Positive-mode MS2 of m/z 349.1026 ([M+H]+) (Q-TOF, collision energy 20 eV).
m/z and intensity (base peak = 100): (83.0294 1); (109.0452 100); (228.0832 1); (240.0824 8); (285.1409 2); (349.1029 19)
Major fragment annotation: 109.0452 C7H6F+. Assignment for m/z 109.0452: C7H6F+. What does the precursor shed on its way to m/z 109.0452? C10H12N2O3S. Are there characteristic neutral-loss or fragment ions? 109.0452 = fluorobenzyl. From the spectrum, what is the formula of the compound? C17H17FN2O3S. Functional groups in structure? sulfonamide, benzene ring, aryl fluoride. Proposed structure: CCN(Cc1cccc(F)c1)S(=O)(=O)Cc1noc2ccccc12. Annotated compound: 1-(1,2-benzoxazol-3-yl)-N-ethyl-N-[(3-fluorophenyl)methyl]methanesulfonamide.
